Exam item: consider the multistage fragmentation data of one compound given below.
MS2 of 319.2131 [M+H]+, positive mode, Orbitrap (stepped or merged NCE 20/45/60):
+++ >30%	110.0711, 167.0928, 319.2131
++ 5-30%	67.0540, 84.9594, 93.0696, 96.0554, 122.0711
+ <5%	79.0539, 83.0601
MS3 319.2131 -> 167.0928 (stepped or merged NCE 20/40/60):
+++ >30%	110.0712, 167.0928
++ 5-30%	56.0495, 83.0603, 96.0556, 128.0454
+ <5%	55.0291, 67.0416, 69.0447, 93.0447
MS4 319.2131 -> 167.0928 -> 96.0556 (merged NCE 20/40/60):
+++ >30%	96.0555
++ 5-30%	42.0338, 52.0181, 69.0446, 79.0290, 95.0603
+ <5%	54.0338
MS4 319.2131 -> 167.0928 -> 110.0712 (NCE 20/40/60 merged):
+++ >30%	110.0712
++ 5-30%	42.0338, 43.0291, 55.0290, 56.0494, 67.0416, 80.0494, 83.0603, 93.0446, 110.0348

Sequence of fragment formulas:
C17H27N4O2+ -(C10H16O)-> C7H11N4O+ -(C3H5NO)-> C4H6N3+
C17H27N4O2+ -(C10H16O)-> C7H11N4O+ -(C2H3NO)-> C5H8N3+
{"formula": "C17H26N4O2", "smiles": "CN1CCn2nc(NC(=O)CCC3CCCCCC3)cc2C1=O"}
